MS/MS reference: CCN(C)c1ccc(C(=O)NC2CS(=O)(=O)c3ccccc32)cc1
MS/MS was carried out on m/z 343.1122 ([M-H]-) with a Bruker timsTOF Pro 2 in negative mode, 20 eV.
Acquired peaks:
Large [>30%] at m/z 343.113 279.151.
Medium [5-30%] at m/z 177.103 325.102 176.108 165.001.
